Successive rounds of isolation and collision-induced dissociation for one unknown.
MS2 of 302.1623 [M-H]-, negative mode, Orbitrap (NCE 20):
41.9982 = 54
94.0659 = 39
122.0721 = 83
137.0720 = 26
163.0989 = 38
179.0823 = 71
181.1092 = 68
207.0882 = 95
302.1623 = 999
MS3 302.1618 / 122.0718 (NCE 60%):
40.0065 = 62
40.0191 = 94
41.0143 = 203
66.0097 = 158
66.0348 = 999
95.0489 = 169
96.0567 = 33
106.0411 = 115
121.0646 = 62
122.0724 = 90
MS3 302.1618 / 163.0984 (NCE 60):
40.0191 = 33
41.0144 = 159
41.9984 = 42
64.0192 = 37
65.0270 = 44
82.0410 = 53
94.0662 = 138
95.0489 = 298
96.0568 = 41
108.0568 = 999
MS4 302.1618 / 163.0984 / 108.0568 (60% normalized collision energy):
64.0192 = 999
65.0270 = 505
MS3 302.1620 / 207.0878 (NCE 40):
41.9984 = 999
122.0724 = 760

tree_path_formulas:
C15H20N5O2-, minus C9H12N2O2 gives C6H8N3-
C15H20N5O2-, minus C7H9NO2 gives C8H11N4-, minus C3H5N gives C5H6N3-
C15H20N5O2-, minus C6H9N gives C9H11N4O2-
Q: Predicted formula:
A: C15H21N5O2
Q: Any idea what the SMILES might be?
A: Cc1cc(C)c(C(=O)NCC2CCC(c3n[nH]c(C)n3)O2)[nH]1
Q: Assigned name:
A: 3,5-dimethyl-N-{[(2R,5S)-5-(3-methyl-1H-1,2,4-triazol-5-yl)oxolan-2-yl]methyl}-1H-pyrrole-2-carboxamide
